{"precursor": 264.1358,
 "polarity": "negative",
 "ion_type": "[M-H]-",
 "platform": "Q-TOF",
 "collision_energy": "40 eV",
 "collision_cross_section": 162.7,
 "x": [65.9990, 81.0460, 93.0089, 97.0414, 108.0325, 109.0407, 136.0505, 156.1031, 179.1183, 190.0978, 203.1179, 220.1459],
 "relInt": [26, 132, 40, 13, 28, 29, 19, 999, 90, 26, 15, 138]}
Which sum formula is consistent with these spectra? C13H19N3O3. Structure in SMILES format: Cc1[nH]ncc1C(=O)N1CCCC(CCC(=O)O)C1. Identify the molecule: 3-[1-(5-methyl-1H-pyrazole-4-carbonyl)piperidin-3-yl]propanoic acid.
